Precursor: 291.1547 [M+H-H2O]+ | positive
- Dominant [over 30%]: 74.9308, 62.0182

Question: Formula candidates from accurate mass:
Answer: C13H23ClF2N4 (+0.2 ppm), C12H24N2O7 (-1.2 ppm), C18H22F2O2 (-2.6 ppm), C13H28N2O2S2 (-4.0 ppm); 15 CHNOPSFCl formulas within 5 ppm
Question: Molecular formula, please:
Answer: C12H24N2O7
Question: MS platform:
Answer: Orbitrap ID-X
Question: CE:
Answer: NCE 60%
